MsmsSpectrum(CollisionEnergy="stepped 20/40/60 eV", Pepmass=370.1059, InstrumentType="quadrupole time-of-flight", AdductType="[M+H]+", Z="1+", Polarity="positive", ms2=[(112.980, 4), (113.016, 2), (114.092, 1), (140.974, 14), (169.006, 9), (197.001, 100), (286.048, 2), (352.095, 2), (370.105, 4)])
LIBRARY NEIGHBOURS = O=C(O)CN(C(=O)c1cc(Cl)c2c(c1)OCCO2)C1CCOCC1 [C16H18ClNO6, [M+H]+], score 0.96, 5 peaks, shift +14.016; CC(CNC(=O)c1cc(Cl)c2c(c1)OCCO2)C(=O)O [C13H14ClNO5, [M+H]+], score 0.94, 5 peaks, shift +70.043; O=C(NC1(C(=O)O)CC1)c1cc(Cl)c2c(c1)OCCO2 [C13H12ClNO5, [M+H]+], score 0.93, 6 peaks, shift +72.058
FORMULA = C17H20ClNO6
PRECURSOR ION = C17H21ClNO6+
FRAGMENTS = 197.001 C9H6ClO3+; 169.006 C8H6ClO2+; 140.974 C6H2ClO2+
SMILES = O=C(O)CCN(C(=O)c1cc(Cl)c2c(c1)OCCO2)C1CCOCC1
